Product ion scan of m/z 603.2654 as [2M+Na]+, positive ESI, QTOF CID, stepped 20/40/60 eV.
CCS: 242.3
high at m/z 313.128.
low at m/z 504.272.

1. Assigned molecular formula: C14H18N4O3
